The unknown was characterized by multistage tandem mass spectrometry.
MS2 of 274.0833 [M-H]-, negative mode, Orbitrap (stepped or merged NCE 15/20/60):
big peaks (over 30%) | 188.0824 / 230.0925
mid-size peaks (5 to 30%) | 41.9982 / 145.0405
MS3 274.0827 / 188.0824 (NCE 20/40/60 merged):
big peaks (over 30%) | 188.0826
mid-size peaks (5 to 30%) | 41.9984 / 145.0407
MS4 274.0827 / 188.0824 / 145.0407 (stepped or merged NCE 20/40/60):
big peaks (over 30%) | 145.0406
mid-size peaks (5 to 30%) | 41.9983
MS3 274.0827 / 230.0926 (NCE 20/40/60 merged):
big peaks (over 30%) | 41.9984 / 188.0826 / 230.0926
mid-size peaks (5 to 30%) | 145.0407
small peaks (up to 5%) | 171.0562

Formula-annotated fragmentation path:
C13H12N3O4-, minus C3H2O3 gives C10H10N3O-, minus C2H5N gives C8H5N2O-
C13H12N3O4-, minus CO2 gives C12H12N3O2-
Predicted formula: C13H13N3O4
What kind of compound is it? Benzodiazines
Propose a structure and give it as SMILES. CC(NC(=O)CC(=O)O)c1nc(=O)c2ccccc2[nH]1
